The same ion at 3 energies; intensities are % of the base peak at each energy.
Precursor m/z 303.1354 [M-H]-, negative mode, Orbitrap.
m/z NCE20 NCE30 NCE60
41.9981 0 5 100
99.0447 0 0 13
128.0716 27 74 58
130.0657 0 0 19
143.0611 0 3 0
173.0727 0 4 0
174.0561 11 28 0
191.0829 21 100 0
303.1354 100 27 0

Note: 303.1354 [C16H19N2O4-] is the top peak at low CE, replaced by 41.9981 [CNO-] once the energy is high.
Formula: C16H20N2O4
Smiles: Cc1cccc(C(=O)NCC(=O)NCC2(C(=O)O)CCC2)c1
